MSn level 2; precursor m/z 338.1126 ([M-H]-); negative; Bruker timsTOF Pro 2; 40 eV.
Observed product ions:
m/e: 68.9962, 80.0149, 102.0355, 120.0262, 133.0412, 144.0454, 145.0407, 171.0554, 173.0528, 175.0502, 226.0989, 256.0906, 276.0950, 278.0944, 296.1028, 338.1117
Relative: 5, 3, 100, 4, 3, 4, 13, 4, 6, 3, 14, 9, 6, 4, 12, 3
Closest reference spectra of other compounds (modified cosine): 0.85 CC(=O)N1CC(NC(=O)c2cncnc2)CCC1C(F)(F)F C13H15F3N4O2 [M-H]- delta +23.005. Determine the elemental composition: C16H16F3N3O2. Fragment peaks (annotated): 226.0989 C13H12N3O-, 145.0407 C8H5N2O-, 102.0355 C4H5FNO-. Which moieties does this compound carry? amide; nitrile; benzene ring; piperidine; trifluoromethyl. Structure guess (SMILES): CC(=O)N1CC(NC(=O)c2cccc(C#N)c2)CCC1C(F)(F)F.
